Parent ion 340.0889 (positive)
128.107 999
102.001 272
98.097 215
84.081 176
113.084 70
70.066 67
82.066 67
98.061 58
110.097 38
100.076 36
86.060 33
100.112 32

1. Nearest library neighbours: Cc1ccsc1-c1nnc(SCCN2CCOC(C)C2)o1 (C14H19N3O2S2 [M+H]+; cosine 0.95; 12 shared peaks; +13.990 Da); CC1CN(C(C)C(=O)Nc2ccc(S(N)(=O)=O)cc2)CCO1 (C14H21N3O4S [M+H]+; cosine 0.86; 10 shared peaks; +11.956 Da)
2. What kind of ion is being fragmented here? [M+H]+
3. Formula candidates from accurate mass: C15H18ClN3O2S (+2.4 ppm), C10H18FN5O3S2 (-5.6 ppm), C12H14ClN7O3 (-9.0 ppm); 91 CHNOPSFCl formulas within 10 ppm
4. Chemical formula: C15H18ClN3O2S
5. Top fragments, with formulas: 128.107 C7H14NO+, 113.084 C6H11NO+, 110.097 C7H12N+, 98.097 C6H12N+, 98.061 C5H8NO+, 84.081 C5H10N+, 82.066 C5H8N+, 70.066 C4H8N+
6. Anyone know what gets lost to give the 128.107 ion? C8H5ClN2OS
7. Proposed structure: CC1CN(CCSc2nnc(-c3ccccc3Cl)o2)CCO1
8. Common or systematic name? 4-(2-{[5-(2-chlorophenyl)-1,3,4-oxadiazol-2-yl]sulfanyl}ethyl)-2-methylmorpholine
9. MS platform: Bruker timsTOF Pro 2
10. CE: 60 eV
11. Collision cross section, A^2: 176.7
